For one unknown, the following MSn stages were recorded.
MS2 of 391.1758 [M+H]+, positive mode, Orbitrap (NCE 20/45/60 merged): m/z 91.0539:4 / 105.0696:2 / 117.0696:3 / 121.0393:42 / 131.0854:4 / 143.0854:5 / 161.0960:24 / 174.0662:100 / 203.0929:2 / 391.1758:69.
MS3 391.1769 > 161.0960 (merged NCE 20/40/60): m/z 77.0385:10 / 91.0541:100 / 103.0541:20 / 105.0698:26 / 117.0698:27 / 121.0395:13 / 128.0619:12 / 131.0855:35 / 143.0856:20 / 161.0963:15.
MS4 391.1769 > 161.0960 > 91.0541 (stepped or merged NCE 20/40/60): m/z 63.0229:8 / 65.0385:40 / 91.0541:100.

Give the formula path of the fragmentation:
C22H23N4O3+ -(C11H10N4O2)-> C11H13O+ -(C4H6O)-> C7H7+
Question: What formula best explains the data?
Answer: C22H22N4O3
Question: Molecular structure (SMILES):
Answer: C1COCCC1(C(=O)N1CC(c2nc(-c3ccncc3)no2)C1)c1ccccc1
